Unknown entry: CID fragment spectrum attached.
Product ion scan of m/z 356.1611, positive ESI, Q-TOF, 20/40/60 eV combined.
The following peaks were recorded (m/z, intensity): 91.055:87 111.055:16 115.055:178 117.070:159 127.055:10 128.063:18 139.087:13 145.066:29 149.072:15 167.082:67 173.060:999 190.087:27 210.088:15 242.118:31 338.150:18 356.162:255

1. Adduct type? [M+H]+
2. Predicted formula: C19H21N3O4
3. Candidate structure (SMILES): Cc1c(C(=O)NC2COCC2Oc2cnn(C)c2)oc2c(C)cccc12
4. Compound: 3,7-dimethyl-N-[(3S,4S)-4-[(1-methyl-1H-pyrazol-4-yl)oxy]oxolan-3-yl]-1-benzofuran-2-carboxamide
